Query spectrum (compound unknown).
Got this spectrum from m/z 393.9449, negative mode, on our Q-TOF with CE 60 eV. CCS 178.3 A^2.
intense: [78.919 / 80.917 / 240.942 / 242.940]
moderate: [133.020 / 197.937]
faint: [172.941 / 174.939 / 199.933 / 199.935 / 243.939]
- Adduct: [M-H]-
- Elemental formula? C15H8BrF2N3OS
- Top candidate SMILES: O=C(Nc1nc(-c2ccc(F)cc2)ns1)c1cc(F)cc(Br)c1
